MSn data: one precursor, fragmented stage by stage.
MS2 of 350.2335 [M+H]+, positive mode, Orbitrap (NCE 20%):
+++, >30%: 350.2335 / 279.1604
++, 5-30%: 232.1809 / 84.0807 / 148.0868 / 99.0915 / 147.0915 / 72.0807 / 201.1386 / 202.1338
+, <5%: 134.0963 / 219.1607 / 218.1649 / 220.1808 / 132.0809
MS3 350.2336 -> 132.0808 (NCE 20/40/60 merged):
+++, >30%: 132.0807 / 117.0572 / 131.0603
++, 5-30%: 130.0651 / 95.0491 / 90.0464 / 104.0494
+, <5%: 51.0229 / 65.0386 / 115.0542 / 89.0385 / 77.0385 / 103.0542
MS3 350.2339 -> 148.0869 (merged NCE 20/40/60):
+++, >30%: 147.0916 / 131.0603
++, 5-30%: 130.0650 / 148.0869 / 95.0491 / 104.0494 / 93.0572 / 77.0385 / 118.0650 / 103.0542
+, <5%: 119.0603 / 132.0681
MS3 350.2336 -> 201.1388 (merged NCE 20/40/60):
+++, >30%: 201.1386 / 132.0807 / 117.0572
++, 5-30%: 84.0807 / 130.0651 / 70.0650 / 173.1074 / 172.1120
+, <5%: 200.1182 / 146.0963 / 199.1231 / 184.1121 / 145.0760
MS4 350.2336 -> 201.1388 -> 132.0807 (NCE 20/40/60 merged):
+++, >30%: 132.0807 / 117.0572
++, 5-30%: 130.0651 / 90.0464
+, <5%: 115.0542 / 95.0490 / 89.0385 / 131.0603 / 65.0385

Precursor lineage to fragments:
C21H28N5+ -(C12H18N4)-> C9H10N+
C21H28N5+ -(C13H18N2)-> C8H10N3+
C21H28N5+ -(C8H11N3)-> C13H17N2+ -(C4H7N)-> C9H10N+
{"formula": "C21H27N5", "class": "Aminoquinolines and derivatives", "smiles": "c1ccc2nc(CN(CCCCN)C3CCCc4cccnc43)[nH]c2c1"}
